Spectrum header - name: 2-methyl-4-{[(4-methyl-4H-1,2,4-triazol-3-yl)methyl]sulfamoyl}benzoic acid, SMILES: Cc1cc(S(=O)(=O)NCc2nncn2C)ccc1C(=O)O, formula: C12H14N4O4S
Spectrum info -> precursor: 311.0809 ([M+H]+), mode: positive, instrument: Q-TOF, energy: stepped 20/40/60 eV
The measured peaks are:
|mass/charge|relative abundance|
|-----|-----|
|77.039|249|
|84.056|279|
|96.056|405|
|135.044|336|
|146.060|237|
|229.109|302|
|293.071|430|
|311.082|999|
